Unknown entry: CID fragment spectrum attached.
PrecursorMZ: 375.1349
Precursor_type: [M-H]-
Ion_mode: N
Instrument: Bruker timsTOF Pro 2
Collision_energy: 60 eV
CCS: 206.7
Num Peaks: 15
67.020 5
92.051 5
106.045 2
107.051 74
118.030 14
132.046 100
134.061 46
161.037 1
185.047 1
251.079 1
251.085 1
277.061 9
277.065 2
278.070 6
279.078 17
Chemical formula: C22H20N2O4
Annotation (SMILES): Cc1cccc2c1OCCC2NC(=O)c1ccc(NC(=O)c2ccco2)cc1
